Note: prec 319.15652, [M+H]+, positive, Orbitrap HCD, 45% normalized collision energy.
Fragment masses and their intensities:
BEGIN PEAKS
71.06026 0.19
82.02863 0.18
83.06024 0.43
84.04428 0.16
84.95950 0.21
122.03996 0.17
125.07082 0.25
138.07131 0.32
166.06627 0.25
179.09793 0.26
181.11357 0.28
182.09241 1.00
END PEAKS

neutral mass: 318.1492
precursor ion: C16H20FN4O2+
fragments: 182.09241 C8H12N3O2+; 138.07131 C8H9FN+; 83.06024 C4H7N2+
formula: C16H19FN4O2
rdbe: 9
groups: aniline nitrogen, benzene ring, piperazine, pyrimidine, aryl fluoride
smiles: Cn1c(N2CCN(c3ccccc3F)CC2)cc(=O)n(C)c1=O
